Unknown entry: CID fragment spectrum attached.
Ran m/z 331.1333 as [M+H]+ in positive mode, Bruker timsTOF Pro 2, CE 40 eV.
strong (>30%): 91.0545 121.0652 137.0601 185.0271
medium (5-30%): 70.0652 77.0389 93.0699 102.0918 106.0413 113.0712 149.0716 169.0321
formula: C14H22N2O5S
smiles: COCCN(C(C)C(N)=O)S(=O)(=O)c1ccc(OC)c(C)c1
